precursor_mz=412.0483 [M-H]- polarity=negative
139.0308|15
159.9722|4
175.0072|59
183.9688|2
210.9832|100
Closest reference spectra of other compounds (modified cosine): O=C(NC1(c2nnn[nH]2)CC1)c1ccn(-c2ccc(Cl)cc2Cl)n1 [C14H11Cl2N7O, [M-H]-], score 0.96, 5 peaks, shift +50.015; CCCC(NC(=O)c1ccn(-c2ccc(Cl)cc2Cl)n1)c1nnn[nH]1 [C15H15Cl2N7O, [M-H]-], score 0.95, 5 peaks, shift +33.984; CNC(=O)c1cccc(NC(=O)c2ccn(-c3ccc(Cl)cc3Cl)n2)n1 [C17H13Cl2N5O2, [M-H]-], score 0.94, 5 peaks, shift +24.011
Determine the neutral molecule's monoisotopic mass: 413.0559
Anyone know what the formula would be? C18H13Cl2N7O
SMILES: O=C(NC(c1ccccc1)c1nn[nH]n1)c1ccn(-c2ccc(Cl)cc2Cl)n1
Instrument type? Bruker timsTOF Pro 2
Which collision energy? 40 eV
CCS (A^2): 206.6
